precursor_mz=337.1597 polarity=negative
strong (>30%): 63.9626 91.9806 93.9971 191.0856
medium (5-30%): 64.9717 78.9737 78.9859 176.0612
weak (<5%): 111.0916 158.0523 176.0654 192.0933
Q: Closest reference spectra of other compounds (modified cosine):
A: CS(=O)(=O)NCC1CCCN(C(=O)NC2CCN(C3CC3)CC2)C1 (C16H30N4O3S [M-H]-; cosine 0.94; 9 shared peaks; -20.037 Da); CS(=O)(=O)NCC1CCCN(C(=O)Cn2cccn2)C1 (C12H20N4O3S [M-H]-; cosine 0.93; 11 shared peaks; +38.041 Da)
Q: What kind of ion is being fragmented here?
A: [M-H]-
Q: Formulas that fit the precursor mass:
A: C15H20F2N6O (+0.9 ppm), C17H26N2O3S (+1.7 ppm), C14H25ClF2N4O (-4.5 ppm), C14H30N2O3S2 (-8.3 ppm); 43 CHNOPSFCl formulas within 10 ppm
Q: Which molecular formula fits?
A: C17H26N2O3S
Q: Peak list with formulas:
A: 191.0856 C7H15N2O2S-, 93.9971 CH4NO2S-, 63.9626 O2S-
Q: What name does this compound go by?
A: N-({1-[2-(4-ethylphenyl)acetyl]piperidin-3-yl}methyl)methanesulfonamide
Q: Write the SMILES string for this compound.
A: N(CC1CCCN(C(=O)Cc2ccc(CC)cc2)C1)S(C)(=O)=O
Q: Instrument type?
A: Bruker timsTOF Pro 2
Q: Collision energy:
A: 60 eV
Q: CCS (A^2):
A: 181.9
